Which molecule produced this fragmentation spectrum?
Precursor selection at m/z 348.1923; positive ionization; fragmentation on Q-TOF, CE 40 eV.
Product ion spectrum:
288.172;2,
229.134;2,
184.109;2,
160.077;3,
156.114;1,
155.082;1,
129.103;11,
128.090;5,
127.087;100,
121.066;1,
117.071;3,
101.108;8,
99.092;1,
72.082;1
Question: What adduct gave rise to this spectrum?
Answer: [M+H]+
Question: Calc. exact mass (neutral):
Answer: 347.1845
Question: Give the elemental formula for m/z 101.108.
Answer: C5H13N2+
Question: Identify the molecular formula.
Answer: C18H25N3O4
Question: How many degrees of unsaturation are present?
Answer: 8
Question: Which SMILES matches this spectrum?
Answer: COC(=O)C(C)(CNC(=O)N1CC(=O)N(C)C(C)C1)c1ccccc1
